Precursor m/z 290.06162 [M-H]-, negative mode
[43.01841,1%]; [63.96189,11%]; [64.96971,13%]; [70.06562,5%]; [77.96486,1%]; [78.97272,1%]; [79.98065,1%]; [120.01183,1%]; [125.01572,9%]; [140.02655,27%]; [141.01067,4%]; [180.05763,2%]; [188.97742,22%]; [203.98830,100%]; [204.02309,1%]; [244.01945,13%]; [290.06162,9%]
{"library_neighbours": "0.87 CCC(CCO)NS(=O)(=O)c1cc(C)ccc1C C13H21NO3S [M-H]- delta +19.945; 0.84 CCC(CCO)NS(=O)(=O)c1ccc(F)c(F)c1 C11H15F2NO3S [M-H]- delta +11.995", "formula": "C12H18ClNO3S", "fragments": "244.01945 C10H11ClNO2S-; 203.98830 C7H7ClNO2S-; 188.97742 C7H6ClO2S-; 64.96971 HO2S-; 63.96189 O2S-", "smiles": "c1cc(Cl)c(C)c(S(=O)(=O)NC(CC)CCO)c1", "instrument": "Orbitrap ID-X", "collision_energy": "NCE 45%"}
